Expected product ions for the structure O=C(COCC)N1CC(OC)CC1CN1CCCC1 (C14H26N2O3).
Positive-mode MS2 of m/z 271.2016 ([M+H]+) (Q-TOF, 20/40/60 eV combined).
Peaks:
intense (above 30% of base peak): m/z 271.202, 200.129
moderate (5-30%): m/z 94.065, 82.065
faint (below 5%): m/z 159.089, 140.071, 136.112, 126.092, 114.091, 86.060
CCS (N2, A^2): 163.7
